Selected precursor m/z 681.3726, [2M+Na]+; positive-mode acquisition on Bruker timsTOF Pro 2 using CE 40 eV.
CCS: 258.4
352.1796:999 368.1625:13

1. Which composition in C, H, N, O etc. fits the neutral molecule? C19H24FN3O
2. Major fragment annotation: 352.1796 C19H24FN3NaO+
